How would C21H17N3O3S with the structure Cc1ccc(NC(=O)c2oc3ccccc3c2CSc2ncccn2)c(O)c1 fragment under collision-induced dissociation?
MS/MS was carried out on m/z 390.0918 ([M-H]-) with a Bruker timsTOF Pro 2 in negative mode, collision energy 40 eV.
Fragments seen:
m/z 111.002:100;117.035:2;132.046:6;148.041:17;250.089:2.
